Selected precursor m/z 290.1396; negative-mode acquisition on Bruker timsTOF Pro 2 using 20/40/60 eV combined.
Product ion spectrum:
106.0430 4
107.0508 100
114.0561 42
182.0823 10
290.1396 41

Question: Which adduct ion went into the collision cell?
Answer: [M-H]-
Question: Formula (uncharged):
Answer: C16H21NO4
Question: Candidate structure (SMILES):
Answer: Cc1ccccc1OCCCC(=O)N1CCC(C(=O)O)C1
